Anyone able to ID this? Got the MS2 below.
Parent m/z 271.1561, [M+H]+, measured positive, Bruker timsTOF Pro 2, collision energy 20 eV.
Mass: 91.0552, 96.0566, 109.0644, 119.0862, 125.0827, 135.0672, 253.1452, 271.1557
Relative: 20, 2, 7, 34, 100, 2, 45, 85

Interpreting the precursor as [M+H]+ gives M = 271.1561 - 1.0073, i.e. 270.1488 Da.
The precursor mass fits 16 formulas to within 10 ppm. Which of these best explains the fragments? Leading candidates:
C12H19FN4O2 -1.4 ppm, 100%
C15H18N4O +2.8 ppm, 100%
C13H23N2O2P -3.3 ppm, 100%
C14H23ClN2O -4.0 ppm, 100%
Coverage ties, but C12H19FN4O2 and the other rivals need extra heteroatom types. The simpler C15H18N4O is right (+2.8 ppm; RDBE 9).
Going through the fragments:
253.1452 C15H17N4+, loss of water (H2O)
125.0827 C5H9N4+, loss of C10H10O
119.0862 C9H11+, loss of C6H8N4O
91.0552 C7H7+, loss of C8H12N4O; benzyl/tropylium
Substructures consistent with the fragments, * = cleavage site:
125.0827 *NCc1nccc(N)n1
119.0862 *C(CC)c1ccccc1
91.0552 *C(*)c1ccccc1
Assigned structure CCC(C(=O)NCc1nccc(N)n1)c1ccccc1; molecular formula C15H18N4O.
